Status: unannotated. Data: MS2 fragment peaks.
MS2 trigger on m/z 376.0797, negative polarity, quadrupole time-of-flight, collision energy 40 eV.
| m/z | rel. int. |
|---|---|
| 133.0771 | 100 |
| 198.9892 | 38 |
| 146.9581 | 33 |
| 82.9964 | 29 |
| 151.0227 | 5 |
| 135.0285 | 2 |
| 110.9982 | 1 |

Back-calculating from [M-H]-, 376.0797 + 1.0073 yields a neutral mass of 377.0870 Da.
At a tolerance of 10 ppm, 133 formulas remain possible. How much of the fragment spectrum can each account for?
C11H18F3N3O6S +0.4 ppm, 100%
C17H19N3O3S2 +0.5 ppm, 100%
C10H16F4N5O4P -1.7 ppm, 100%
C14H20FN3O4S2 -2.5 ppm, 100%
Parsimony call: C17H19N3O3S2 (+0.5 ppm, RDBE 10) beats C11H18F3N3O6S, which covers the fragments equally but needs more heteroatom kinds.
Fragment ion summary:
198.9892 C8H7O2S2-, loss of C9H11N3O
146.9581 C4H3O2S2-, loss of C13H15N3O
133.0771 C8H9N2-, loss of C9H9NO3S2
82.9964 C4H3S-, loss of C13H15N3O3S
Each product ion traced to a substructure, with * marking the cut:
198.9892 *C1CC(C)S(=O)(=O)c2sccc21
146.9581 *c1ccsc1S(*)(=O)=O
133.0771 *Nc1cccc(C2CC2)n1
82.9964 *c1ccsc1*
Conclusion: 1-(6-cyclopropylpyridin-2-yl)-3-[(2S,4S)-2-methyl-1,1-dioxo-2H,3H,4H-1lambda6-thieno[2,3-b]thiopyran-4-yl]urea, C17H19N3O3S2, CC1CC(NC(=O)Nc2cccc(C3CC3)n2)c2ccsc2S1(=O)=O.
